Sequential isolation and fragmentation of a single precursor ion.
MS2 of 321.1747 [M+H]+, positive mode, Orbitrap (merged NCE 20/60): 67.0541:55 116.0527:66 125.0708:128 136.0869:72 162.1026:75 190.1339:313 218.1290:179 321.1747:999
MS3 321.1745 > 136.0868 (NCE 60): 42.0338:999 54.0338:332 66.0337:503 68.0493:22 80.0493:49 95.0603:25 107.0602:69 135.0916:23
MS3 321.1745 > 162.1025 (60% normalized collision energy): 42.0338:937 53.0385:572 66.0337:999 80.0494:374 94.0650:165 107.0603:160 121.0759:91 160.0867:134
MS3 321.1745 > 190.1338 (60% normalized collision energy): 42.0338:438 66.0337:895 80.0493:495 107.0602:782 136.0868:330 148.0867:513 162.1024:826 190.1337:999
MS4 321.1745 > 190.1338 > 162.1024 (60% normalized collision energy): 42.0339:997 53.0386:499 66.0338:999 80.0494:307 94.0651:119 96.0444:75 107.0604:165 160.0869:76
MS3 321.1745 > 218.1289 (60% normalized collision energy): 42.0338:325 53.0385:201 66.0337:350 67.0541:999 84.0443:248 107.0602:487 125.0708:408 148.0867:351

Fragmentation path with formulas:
C16H25N4OS+ -(C9H15NOS)-> C7H10N3+
C16H25N4OS+ -(C7H13NOS)-> C9H12N3+
C16H25N4OS+ -(C5H9NOS)-> C11H16N3+ -(C2H4)-> C9H12N3+
C16H25N4OS+ -(C4H9NS)-> C12H16N3O+
Neutral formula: C16H24N4OS. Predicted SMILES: Cc1cc(N2CCCC(C(=O)N3CCSCC3)C2)nc(C)n1.
